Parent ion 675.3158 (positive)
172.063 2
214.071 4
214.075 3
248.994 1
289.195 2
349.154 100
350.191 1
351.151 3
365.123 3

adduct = [2M+Na]+
neutral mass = 326.1630
formula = C19H22N2O3
smiles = CNC(=O)c1cccc(NC(=O)COc2c(C)ccc(C)c2C)c1
instrument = Bruker timsTOF Pro 2
collision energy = 40 eV
ccs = 271.8
